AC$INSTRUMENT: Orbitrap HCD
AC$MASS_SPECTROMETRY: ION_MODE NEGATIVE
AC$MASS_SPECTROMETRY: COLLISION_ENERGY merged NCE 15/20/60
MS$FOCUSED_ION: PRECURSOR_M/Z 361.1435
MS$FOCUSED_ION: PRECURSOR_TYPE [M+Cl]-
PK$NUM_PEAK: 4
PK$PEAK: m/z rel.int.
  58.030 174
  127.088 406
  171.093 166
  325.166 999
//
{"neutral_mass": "326.1743", "formula": "C18H22N4O2", "fragments": "325.166 C18H21N4O2-, 171.093 C11H11N2-, 127.088 C6H11N2O-, 58.030 C2H4NO-", "neutral_losses": "ClH (hydrogen chloride) to 325.166", "smiles": "CCc1cc(NC(=O)N2CCCC(C(N)=O)C2)c2ccccc2n1", "name": "N1-(2-ethylquinolin-4-yl)piperidine-1,3-dicarboxamide"}
